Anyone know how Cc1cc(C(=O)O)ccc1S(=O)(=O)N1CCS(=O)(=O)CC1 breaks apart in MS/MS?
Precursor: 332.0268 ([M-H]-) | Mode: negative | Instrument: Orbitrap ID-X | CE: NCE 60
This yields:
+++, over 30% | 78.9854 [CH3O2S-],197.9893 [C4H8NO4S2-]
++, 5 to 30% | 63.9619 [O2S-],64.9697 [HO2S-],134.0275 [C4H8NO2S-],154.0088 [C7H6O2S-]
